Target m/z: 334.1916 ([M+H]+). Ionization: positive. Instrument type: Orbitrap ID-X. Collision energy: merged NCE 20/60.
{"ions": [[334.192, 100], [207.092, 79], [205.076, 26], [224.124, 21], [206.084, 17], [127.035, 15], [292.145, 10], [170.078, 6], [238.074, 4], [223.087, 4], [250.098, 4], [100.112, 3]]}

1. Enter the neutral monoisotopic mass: 333.1841
2. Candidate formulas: C21H23N3O (+0.6 ppm), C11H24FN9S (-4.9 ppm), C20H28ClNO (-4.9 ppm); 14 CHNOPSFCl formulas within 5 ppm
3. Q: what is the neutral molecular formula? C21H23N3O
4. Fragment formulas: 292.145 C18H18N3O+, 250.098 C15H12N3O+, 223.087 C14H11N2O+, 207.092 C14H11N2+, 206.084 C14H10N2+, 205.076 C14H9N2+, 100.112 C6H14N+
5. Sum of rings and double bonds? 12
6. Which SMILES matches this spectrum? CCCN(CCC)C(=O)c1cc(-c2ccccn2)nc2ccccc12
